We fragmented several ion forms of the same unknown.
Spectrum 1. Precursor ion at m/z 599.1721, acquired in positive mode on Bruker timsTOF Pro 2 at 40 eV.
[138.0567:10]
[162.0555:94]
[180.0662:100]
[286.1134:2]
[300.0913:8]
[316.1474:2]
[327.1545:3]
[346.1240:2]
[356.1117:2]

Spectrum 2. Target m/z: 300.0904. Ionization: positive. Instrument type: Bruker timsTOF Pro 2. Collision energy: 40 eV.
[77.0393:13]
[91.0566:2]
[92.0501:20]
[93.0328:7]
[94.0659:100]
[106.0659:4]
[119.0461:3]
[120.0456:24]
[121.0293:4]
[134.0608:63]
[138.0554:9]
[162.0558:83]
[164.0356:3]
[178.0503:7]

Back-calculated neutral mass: 299.0824 from 599.1721 as [2M+H]+, 299.0831 from 300.0904 as [M+H]+.
formula: C13H17NO5S
fragments: from the [M+H]+ precursor, 162.0558 C9H8NO2+; 134.0608 C8H8NO+; 120.0456 C7H6NO+; 94.0659 C6H8N+; 92.0501 C6H6N+
smiles: CC(C)(C)S(=O)(=O)CC(=O)Nc1cccc(C(=O)O)c1
